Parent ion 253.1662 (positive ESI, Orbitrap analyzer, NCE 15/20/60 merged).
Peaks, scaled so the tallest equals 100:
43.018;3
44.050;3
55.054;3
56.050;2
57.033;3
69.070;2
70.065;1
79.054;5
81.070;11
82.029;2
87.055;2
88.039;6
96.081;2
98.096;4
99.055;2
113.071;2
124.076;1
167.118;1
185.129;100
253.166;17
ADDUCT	[M+H]+
CANDIDATE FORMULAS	C12H20N4O2 (+1.2 ppm), C9H21FN4O3 (-3.4 ppm), C7H21ClN8 (+4.6 ppm)
FORMULA	C12H20N4O2
FRAGMENTS	185.129 C9H17N2O2+, 98.096 C6H12N+, 81.070 C6H9+, 79.054 C6H7+, 44.050 C2H6N+
SMILES	O=C(NCCn1ccnc1)N1CCCC(CO)C1
